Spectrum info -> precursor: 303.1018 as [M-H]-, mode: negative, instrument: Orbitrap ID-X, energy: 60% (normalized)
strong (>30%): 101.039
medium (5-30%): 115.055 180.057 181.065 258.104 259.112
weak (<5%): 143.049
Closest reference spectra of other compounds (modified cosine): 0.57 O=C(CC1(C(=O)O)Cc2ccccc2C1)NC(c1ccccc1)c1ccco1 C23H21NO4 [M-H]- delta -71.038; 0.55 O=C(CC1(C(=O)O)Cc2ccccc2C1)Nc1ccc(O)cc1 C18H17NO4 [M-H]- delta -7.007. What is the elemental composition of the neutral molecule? C20H16O3. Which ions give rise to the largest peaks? 181.065 C13H9O-; 180.057 C13H8O-; 101.039 C8H5-. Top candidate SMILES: O=c1oc2c(c(O)c1Cc1ccccc1)-c1ccccc1CC2.
